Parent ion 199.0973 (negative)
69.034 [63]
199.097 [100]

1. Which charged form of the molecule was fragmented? [M-H]-
2. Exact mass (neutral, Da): 200.1049
3. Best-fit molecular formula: C10H16O4
4. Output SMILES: O=C(O)C1CCOC2(CCOCC2)C1
5. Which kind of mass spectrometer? Orbitrap ID-X
6. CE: NCE 45
